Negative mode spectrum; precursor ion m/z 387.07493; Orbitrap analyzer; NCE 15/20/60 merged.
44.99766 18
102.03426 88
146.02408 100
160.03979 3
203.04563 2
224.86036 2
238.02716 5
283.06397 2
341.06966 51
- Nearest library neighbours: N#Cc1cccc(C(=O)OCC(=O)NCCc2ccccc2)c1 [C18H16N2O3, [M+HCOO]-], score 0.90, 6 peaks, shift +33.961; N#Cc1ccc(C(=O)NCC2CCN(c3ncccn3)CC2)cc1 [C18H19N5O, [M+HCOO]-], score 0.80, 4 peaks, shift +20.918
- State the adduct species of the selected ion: [M+HCOO]-
- Exact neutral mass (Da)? 342.0771
- Which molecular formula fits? C18H15ClN2O3
- Rings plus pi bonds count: 12
- Identify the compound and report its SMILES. N#Cc1ccc(C(=O)OCC(=O)NCCc2ccc(Cl)cc2)cc1
